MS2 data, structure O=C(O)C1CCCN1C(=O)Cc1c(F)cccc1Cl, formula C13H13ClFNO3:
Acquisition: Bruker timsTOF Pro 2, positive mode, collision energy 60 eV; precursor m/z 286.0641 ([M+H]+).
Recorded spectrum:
Major (over 30%): 143.007
Moderate (5 to 30%): 107.030	108.038	116.990
Minor (up to 5%): 70.065	83.030
